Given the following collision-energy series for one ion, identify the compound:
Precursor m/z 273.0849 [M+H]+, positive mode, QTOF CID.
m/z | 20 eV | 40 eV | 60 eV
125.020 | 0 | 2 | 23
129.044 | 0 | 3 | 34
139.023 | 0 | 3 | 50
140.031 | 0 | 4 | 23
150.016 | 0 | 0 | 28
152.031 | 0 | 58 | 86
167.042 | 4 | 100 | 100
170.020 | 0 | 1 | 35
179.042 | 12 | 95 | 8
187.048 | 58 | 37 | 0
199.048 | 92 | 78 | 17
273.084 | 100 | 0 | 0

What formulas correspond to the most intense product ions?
199.048 C9H6F3N2+; 187.048 C8H6F3N2+; 152.031 C8H4F2N+; 129.044 C8H5N2+; 125.020 C7H3F2+
Give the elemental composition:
C12H11F3N2O2
Structure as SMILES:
c1c(NC(=O)COCC)ccc(C#N)c1C(F)(F)F
